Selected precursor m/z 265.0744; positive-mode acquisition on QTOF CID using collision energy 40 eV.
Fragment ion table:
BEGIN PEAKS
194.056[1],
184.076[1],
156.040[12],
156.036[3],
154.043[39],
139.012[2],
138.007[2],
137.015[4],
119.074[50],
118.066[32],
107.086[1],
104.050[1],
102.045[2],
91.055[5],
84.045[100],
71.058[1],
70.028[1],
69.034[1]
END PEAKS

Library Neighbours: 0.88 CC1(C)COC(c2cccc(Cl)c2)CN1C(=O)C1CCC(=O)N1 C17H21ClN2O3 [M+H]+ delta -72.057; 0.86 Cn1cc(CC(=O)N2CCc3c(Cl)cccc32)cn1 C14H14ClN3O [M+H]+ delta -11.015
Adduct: [M+H-CH3OH]+
Formula: C14H17ClN2O3
Fragments: 154.043 C8H9ClN+; 119.074 C8H9N+; 84.045 C4H6NO+
Diagnostic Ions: 91.055 = benzyl/tropylium
Smiles: N(CC(OC)c1cccc(Cl)c1)C(=O)C1CCC(=O)N1
Name: (2R)-N-[2-(3-chlorophenyl)-2-methoxyethyl]-5-oxopyrrolidine-2-carboxamide
